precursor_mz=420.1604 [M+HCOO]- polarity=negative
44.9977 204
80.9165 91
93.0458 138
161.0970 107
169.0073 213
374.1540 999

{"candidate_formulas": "C19H25N3O3S (+1.4 ppm), C10H26ClN7O6 (-3.0 ppm), C22H21F4N (+3.2 ppm), C12H19F6N7 (+4.2 ppm); 42 CHNOPSFCl formulas within 5 ppm", "formula": "C19H25N3O3S", "name": "N,N-dimethyl-6-{[(4-phenyloxan-4-yl)methyl]amino}pyridine-3-sulfonamide", "smiles": "CN(C)S(=O)(=O)c1ccc(NCC2(c3ccccc3)CCOCC2)nc1", "instrument": "Orbitrap ID-X, MSn scans merged into one pseudo-MS2", "collision_energy": "NCE 15/20/40/60 merged"}
